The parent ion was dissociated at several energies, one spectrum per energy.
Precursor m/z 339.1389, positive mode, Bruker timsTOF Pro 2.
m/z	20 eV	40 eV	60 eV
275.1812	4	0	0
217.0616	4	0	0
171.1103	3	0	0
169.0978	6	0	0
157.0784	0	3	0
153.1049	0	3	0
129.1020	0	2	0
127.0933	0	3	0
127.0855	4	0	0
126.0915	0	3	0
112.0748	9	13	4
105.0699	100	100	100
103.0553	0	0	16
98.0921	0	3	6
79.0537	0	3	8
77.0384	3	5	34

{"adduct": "[M+H]+", "fragments": "112.0748 C6H10NO+, 105.0699 C8H9+, 103.0553 C8H7+, 77.0384 C6H5+", "formula": "C16H22N2O4S", "smiles": "Cc1ccccc1CS(=O)(=O)CC(=O)N1CCC(C(N)=O)CC1"}
